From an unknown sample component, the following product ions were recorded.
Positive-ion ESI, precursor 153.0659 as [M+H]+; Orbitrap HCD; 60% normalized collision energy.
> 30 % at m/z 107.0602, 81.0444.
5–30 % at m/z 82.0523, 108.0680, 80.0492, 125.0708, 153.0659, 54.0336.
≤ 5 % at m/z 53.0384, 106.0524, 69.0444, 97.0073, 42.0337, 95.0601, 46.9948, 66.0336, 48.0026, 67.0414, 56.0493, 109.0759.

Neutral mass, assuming [M+H]+: 153.0659 - 1.0073 = 152.0586 Da.
Lone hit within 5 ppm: C7H8N2O2; error +0.3 ppm; RDBE 5.
Interpreting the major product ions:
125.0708 C6H9N2O+, loss of carbon monoxide (CO)
108.0680 C6H8N2+, loss of CHO2
107.0602 C6H7N2+, loss of formic acid (or H2O + CO) (CH2O2)
82.0523 C4H6N2+, loss of C3H3O2
81.0444 C4H5N2+, loss of C3H4O2
80.0492 C5H6N+, loss of C2H3NO2
53.0384 C4H5+, loss of C3H4N2O2
Proposed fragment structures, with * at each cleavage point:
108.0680 *C1CCc2nccn21
107.0602 *C1CCc2nccn21
82.0523 *Cc1nccn1*
81.0444 *Cc1nccn1*
Annotation: O=C(O)C1CCc2nccn21, C7H8N2O2
